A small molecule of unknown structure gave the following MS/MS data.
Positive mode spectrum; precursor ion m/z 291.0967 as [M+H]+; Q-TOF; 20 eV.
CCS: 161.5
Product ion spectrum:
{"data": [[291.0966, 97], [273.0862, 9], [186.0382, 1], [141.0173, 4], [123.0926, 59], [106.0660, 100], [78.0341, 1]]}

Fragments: 273.0862 C15H14FN2S+; 141.0173 C7H6FS+
Formula: C15H15FN2OS
Rdbe: 9
Smiles: CC(NC(=O)CSc1ccc(F)cc1)c1ccccn1
Name: 2-[(4-fluorophenyl)sulfanyl]-N-[1-(pyridin-2-yl)ethyl]acetamide
